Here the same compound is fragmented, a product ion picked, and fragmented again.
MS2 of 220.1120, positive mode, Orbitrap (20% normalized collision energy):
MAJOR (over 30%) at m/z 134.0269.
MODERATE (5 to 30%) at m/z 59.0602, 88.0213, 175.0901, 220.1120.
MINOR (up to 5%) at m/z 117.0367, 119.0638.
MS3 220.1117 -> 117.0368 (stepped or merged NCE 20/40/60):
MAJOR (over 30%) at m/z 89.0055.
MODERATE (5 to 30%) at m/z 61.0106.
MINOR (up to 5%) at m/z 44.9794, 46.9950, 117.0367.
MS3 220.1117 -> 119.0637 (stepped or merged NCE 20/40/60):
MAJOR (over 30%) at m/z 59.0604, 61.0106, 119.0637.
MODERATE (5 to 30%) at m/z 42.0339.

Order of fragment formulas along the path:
C8H18N3O2S+ -(C3H9N3O)-> C5H9OS+
C8H18N3O2S+ -(C4H7NO2)-> C4H11N2S+
Q: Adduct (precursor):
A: [M+H]+
Q: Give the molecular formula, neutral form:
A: C8H17N3O2S
Q: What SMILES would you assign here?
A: CC(N)=NCCSCCC(N)C(=O)O
